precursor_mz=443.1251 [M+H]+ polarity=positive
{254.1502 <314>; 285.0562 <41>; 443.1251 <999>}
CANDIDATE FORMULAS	C16H27ClN2O8S (+0.4 ppm), C19H24Cl2N4O4 (+0.8 ppm), C17H28ClFN2O4S2 (+3.4 ppm); 161 CHNOPSFCl formulas within 5 ppm
FORMULA	C19H24Cl2N4O4
PRECURSOR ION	C19H25Cl2N4O4+
SMILES	COCCN1C(=O)CN(C2CCN(CC(=O)Nc3ccc(Cl)c(Cl)c3)CC2)C1=O
INSTRUMENT	Orbitrap ID-X
COLLISION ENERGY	NCE 20%
